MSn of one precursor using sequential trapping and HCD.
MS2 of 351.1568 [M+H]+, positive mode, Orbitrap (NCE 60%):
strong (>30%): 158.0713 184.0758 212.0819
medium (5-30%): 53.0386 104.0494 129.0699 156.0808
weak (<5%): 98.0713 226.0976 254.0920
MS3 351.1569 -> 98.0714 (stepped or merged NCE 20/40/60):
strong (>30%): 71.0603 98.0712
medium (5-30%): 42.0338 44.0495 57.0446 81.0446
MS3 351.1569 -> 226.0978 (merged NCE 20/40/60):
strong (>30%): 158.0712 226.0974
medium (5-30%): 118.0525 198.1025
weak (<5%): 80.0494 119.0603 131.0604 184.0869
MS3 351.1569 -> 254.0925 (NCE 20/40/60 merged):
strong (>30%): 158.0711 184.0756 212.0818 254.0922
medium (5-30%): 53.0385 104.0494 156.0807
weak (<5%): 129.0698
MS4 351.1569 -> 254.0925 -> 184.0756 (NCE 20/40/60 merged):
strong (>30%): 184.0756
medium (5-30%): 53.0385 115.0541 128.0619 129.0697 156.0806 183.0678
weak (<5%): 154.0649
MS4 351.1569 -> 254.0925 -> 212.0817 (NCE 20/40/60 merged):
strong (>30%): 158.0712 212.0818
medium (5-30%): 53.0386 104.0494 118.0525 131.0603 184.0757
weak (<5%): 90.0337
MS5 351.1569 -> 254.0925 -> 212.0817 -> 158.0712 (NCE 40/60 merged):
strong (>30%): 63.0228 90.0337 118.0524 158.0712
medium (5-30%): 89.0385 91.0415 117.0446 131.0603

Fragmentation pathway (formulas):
C18H19N6O2+ -(C14H11N3O2)-> C4H8N3+
C18H19N6O2+ -(C5H7N3O)-> C13H12N3O+
C18H19N6O2+ -(C4H7N3)-> C14H12N3O2+ -(C2H2O)-> C12H10N3O+ -(C3H2O)-> C9H8N3+
Question: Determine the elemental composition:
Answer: C18H18N6O2
Question: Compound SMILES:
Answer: Cc1nc2c3ccccc3[nH]n2c(=O)c1CCC(=O)Nc1cnn(C)c1
Question: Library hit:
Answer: EiM08-38283
